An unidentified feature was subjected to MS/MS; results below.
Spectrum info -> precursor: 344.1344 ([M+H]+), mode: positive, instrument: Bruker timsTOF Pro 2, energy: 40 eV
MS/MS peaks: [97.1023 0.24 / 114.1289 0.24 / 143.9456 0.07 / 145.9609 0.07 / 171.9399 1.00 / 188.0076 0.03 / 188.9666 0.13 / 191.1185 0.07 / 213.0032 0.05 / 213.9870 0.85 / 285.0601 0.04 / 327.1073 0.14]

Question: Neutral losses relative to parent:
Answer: H3N (ammonia) to 327.1073
Question: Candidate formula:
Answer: C15H26BrN3O
Question: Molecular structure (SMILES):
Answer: CC(C)CC(C)(CN)NC(=O)c1cc(Br)cn1C(C)C
